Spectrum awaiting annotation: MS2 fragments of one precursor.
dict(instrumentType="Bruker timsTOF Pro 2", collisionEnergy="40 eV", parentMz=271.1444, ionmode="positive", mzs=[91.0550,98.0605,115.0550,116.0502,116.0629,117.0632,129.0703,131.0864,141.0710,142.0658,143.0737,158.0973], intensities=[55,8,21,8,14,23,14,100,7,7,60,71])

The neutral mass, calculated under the [M+H]+ assumption, is 271.1444 - 1.0073 = 270.1371 Da.
Even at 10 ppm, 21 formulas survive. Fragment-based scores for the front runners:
C7H20FN6O2P +0.7 ppm, 65%
C16H18N2O2 +1.1 ppm, 94%
C9H15FN8O +6.8 ppm, 94%
C9H23N2O5P +9.9 ppm, 48%
Candidate C16H18N2O2 preferred (+1.1 ppm, RDBE 9); candidates such as C9H15FN8O achieve the same coverage only with more heteroatom kinds.
Product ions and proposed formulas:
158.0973 C11H12N+, loss of C5H7NO2
143.0737 C10H9N+, loss of C6H10NO2
131.0864 C10H11+, loss of C6H8N2O2
129.0703 C10H9+, loss of C6H10N2O2
116.0629 C9H8+, loss of C7H11N2O2
115.0550 C9H7+, loss of C7H12N2O2
91.0550 C7H7+, loss of C9H12N2O2; benzyl/tropylium
Q: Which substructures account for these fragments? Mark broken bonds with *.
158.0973 *Cc1ccccc1C(C)(C)C#N
143.0737 *c1ccccc1C(C)(C)C#N
131.0864 *Cc1ccccc1C(*)(C)C
129.0703 *Cc1ccccc1C(*)(C)C
Answer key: 2-methyl-2-{2-[(3-methyl-2,5-dioxopyrrolidin-1-yl)methyl]phenyl}propanenitrile (C16H18N2O2); SMILES CC1CC(=O)N(Cc2ccccc2C(C)(C)C#N)C1=O
